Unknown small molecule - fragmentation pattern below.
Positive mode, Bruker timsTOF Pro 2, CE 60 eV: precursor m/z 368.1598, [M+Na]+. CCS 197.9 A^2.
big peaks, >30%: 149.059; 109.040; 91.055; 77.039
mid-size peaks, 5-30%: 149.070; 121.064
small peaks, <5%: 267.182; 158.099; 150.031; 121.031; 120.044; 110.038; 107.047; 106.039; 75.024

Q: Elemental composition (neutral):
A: C18H23N3O4
Q: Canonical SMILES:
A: c1(C)ccc(C(=O)N2CCOCC2c2noc(C(C)C)n2)cc1OC
